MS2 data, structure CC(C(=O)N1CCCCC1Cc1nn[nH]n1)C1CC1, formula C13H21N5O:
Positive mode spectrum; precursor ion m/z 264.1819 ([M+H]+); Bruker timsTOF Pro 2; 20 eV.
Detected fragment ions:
5-30%	84.0814, 97.0651, 98.0973, 124.0762, 207.1623, 219.1496, 264.1825
30-100%	168.1250
